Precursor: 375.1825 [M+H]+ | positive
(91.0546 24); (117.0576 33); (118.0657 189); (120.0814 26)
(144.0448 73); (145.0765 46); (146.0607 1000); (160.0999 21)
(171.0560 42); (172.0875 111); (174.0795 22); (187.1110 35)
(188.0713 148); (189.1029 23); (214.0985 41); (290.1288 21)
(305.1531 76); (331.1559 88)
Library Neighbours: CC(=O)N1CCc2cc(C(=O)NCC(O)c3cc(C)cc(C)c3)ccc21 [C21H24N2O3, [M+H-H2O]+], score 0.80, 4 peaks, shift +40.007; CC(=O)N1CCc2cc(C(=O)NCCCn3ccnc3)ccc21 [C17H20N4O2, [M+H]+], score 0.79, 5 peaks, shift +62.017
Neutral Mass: 374.1743
Formula: C22H22N4O2
Precursor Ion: C22H23N4O2+
Fragments: 331.1559 C20H19N4O+, 188.0713 C11H10NO2+, 172.0875 C10H10N3+, 146.0607 C9H8NO+, 118.0657 C8H8N+
Smiles: CC(=O)N1CCc2cc(C(=O)Nc3ccc4nc(N(C)C)ccc4c3)ccc21
Instrument: Bruker timsTOF Pro 2
Collision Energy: 60 eV
Ccs: 203.6
